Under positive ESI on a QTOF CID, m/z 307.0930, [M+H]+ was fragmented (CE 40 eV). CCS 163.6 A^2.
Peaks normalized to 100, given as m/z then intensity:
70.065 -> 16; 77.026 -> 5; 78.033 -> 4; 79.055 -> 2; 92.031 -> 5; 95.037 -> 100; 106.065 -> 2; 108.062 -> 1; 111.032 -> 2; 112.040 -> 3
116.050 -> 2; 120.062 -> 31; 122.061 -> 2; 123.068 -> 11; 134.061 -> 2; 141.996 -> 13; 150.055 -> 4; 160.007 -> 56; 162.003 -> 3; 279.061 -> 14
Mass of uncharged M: 306.0850
Best-matching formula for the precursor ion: C12H17F2N2O3S+
The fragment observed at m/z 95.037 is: C5H5NO+
Going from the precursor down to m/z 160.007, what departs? C7H11F2N
Identify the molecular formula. C12H16F2N2O3S
Structure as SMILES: CCOc1ccc(S(=O)(=O)N(CC(F)F)C2CC2)cn1
